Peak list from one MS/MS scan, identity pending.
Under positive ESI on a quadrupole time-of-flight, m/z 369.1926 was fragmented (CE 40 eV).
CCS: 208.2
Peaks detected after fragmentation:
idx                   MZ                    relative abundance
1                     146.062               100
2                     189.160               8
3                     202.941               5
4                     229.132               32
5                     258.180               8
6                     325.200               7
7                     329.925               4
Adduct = [M+H]+
Formula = C20H24N4O3
Smiles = n1nc(C2CCCO2)oc1C1CCCCN1Cc1ccc(OC)c(C#N)c1
Name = 2-methoxy-5-[(2-{5-[(2R)-oxolan-2-yl]-1,3,4-oxadiazol-2-yl}piperidin-1-yl)methyl]benzonitrile
